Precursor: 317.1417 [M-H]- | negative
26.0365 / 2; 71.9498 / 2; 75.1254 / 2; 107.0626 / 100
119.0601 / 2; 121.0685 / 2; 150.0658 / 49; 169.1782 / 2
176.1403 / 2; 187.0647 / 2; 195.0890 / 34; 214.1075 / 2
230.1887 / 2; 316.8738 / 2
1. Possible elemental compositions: C16H19FN4O2 (-0.7 ppm), C8H23FN6O4S (+1.3 ppm), C15H24ClFN2O2 (-6.5 ppm); 38 CHNOPSFCl formulas within 10 ppm
2. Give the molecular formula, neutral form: C16H19FN4O2
3. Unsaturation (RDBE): 9
4. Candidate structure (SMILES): CC1Cc2c(C(=O)NCCc3ncccc3F)n[nH]c2C(C)O1
5. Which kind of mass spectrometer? Bruker timsTOF Pro 2
6. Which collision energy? 40 eV
7. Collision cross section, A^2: 189.2
